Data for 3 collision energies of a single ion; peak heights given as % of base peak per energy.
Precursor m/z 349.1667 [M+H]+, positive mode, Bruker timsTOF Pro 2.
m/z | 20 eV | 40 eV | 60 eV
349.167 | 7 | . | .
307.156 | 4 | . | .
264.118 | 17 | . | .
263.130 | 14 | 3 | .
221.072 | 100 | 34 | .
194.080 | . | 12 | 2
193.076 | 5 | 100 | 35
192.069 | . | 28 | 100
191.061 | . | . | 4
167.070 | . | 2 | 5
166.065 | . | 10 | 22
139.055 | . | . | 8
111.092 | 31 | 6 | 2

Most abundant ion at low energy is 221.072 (C14H9N2O+); at high energy it is 192.069 (C13H8N2+).
Product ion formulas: 263.130 C16H15N4+, 221.072 C14H9N2O+, 193.076 C13H9N2+, 192.069 C13H8N2+, 166.065 C12H8N+, 111.092 C6H11N2+. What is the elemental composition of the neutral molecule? C20H20N4O2. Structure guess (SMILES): CC1CC(=O)NCCN1C(=O)c1cccc(Nc2ccc(C#N)cc2)c1.
